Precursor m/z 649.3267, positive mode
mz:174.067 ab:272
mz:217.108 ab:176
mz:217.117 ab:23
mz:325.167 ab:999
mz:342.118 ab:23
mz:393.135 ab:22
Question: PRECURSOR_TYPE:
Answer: [2M+H]+
Question: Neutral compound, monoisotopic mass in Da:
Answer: 324.1586
Question: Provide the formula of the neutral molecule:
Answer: C18H20N4O2
Question: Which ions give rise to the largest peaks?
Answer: 325.167 C18H21N4O2+, 217.108 C11H13N4O+, 174.067 C9H8N3O+
Question: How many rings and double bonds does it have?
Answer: 11
Question: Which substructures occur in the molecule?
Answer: amide; benzene ring; pyrazole; pyrimidine
Question: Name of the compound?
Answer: 2,7-dimethyl-N-[2-(3-methylphenoxy)ethyl]pyrazolo[1,5-a]pyrimidine-6-carboxamide
Question: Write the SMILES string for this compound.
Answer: Cc1cccc(OCCNC(=O)c2cnc3cc(C)nn3c2C)c1
Question: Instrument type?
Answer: Bruker timsTOF Pro 2
Question: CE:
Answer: stepped 20/40/60 eV
Question: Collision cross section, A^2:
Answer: 248.0
